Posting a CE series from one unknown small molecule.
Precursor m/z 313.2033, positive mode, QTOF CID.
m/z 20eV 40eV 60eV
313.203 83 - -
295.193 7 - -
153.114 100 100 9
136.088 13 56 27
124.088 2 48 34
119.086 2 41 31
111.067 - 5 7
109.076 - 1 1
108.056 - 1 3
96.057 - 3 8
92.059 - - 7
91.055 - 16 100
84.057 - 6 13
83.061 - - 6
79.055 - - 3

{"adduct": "[M+H]+", "fragments": "153.114 C7H13N4+, 136.088 C7H10N3+, 124.088 C6H10N3+, 119.086 C9H11+, 84.057 C3H6N3+", "formula": "C18H24N4O", "smiles": "n1cn(C2CC2)c(CCNC(=O)CC(C)(C)c2ccccc2)n1", "name": "N-[2-(4-cyclopropyl-4H-1,2,4-triazol-3-yl)ethyl]-3-methyl-3-phenylbutanamide"}
